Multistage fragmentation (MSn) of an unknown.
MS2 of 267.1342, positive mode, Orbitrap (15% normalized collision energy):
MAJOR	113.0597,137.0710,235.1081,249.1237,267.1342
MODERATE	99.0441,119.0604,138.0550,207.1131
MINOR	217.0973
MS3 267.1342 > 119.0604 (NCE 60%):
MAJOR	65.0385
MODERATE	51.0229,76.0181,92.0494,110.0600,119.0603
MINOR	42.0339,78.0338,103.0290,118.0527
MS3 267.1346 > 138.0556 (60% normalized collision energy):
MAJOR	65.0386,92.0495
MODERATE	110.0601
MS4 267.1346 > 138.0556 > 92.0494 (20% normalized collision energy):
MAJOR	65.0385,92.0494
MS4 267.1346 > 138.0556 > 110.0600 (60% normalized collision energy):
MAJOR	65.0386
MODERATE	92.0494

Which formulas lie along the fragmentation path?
C13H19N2O4+ -(C6H12O4)-> C7H7N2+
C13H19N2O4+ -(C6H11NO2)-> C7H8NO2+ -(CH2O2)-> C6H6N+
C13H19N2O4+ -(C6H11NO2)-> C7H8NO2+ -(CO)-> C6H8NO+
Anyone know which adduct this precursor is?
[M+H]+
Deduce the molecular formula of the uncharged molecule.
C13H18N2O4
Proposed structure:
COCC(C)(CC(=O)O)NC(=O)c1cccc(C)n1
